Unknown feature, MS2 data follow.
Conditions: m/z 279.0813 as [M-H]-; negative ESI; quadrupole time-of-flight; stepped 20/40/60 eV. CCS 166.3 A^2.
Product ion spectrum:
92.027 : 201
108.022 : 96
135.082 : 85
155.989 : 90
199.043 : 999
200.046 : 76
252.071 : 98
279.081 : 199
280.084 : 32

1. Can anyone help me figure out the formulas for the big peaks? 252.071 C12H14NO3S-, 199.043 C9H11O3S-, 135.082 C9H11O-, 92.027 C6H4O-
2. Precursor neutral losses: CHN (hydrogen cyanide) to 252.071
3. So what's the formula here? C13H16N2O3S
4. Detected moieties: nitrile, sulfonamide, benzene ring
5. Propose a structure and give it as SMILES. CC(C)Oc1ccc(S(=O)(=O)NC2(C#N)CC2)cc1
